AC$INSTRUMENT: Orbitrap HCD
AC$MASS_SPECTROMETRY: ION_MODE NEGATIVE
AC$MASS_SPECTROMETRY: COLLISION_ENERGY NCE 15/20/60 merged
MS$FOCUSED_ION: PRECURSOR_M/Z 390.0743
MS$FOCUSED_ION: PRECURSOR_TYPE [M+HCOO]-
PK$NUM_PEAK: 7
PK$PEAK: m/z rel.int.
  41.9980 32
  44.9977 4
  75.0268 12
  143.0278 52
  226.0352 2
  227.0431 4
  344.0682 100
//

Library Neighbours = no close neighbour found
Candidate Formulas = C14H14F3N3O2S (+0.6 ppm), C12H11N9O2S (+1.3 ppm), C10H13FN7O4P (+3.0 ppm); 49 CHNOPSFCl formulas within 5 ppm
Formula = C14H14F3N3O2S
Fragments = 344.0682 C14H13F3N3O2S-; 75.0268 C3H7S-; 41.9980 CNO-
Smiles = CCCSc1nnc(CNC(=O)c2cccc(C(F)(F)F)c2)o1
